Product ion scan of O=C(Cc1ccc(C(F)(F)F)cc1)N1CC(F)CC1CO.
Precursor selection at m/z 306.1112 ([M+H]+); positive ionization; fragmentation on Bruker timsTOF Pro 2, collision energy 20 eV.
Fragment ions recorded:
strong (>30%): 102.072 120.082 288.101 306.112
medium (5-30%): 159.042
weak (<5%): 82.066
CCS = 166.7
